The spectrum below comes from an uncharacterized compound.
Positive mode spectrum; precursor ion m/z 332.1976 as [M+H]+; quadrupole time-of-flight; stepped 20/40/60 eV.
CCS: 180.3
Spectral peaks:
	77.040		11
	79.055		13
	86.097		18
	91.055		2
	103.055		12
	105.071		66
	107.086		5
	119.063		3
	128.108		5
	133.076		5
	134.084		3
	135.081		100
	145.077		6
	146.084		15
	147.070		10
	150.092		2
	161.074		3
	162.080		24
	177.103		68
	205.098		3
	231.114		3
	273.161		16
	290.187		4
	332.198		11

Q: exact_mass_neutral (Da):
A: 331.1896
Q: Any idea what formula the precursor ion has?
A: C18H26N3O3+
Q: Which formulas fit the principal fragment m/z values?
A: 177.103 C10H13N2O+, 135.081 C9H11O+, 105.071 C8H9+
Q: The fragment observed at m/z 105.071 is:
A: C8H9+
Q: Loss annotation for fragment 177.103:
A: C8H13NO2
Q: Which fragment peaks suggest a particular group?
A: 77.040 = phenyl
Q: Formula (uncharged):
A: C18H25N3O3
Q: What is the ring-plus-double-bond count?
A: 8
Q: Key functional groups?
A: amide, methoxy, benzene ring
Q: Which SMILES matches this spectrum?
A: C(C(C)C)C(NC(C)=O)c1nc(Cc2cc(C)ccc2OC)no1
